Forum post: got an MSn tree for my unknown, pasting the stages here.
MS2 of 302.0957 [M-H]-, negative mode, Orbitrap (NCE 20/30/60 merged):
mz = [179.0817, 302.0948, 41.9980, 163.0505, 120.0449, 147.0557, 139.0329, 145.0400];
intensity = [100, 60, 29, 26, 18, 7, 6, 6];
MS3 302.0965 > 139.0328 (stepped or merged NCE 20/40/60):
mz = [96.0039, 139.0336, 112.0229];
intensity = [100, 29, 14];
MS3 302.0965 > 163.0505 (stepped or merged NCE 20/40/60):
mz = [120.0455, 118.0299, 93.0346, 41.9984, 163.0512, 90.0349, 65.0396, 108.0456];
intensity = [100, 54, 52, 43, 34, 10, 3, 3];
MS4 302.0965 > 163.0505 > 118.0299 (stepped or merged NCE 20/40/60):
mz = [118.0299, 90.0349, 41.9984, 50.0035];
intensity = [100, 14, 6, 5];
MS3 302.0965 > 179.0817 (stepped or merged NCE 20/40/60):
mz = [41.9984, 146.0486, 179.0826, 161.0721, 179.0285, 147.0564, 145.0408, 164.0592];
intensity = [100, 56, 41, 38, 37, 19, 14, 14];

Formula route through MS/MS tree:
C15H16N3O2S- -(C9H9NO2)-> C6H7N2S-
C15H16N3O2S- -(C7H9NS)-> C8H7N2O2- -(CH3NO)-> C7H4NO-
C15H16N3O2S- -(C6H5NS)-> C9H11N2O2-
Formula	C15H17N3O2S
Smiles	COc1ccccc1NCC(=O)NN=Cc1sccc1C
